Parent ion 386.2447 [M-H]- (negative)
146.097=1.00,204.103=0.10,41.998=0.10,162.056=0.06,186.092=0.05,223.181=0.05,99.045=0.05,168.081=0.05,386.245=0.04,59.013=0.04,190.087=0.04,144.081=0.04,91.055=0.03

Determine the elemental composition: C22H33N3O3. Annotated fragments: 204.103 C12H14NO2-, 186.092 C12H12NO-, 162.056 C9H8NO2-, 146.097 C10H12N-, 41.998 CNO-. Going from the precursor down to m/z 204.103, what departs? C10H18N2O. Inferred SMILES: C1(=O)COC(C)C(C(=O)NC2CC(C)(C)NC(C)(C)C2)N1Cc1ccccc1. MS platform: Orbitrap ID-X. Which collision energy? 45% (normalized).
